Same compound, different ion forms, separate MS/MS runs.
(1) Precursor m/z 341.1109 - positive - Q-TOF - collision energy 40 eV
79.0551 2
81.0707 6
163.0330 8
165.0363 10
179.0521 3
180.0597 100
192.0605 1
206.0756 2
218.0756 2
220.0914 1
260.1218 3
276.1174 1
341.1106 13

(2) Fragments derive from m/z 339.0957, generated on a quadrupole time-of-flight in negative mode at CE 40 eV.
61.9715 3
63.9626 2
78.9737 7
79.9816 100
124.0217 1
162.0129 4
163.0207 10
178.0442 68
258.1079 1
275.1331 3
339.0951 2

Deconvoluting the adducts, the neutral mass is 340.1036 from 341.1109 as [M+H]+, 340.1030 from 339.0957 as [M-H]-.
1. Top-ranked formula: C14H20N4O2S2
2. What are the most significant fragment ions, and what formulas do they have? from the [M+H]+ precursor, 180.0597 C8H10N3S+; 163.0330 C8H7N2S+; 81.0707 C6H9+
3. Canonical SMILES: CCc1cc2c(NC3CCC(CS(N)(=O)=O)C3)ncnc2s1
4. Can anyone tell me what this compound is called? rac-[(1R,3S)-3-({6-ethylthieno[2,3-d]pyrimidin-4-yl}amino)cyclopentyl]methanesulfonamide
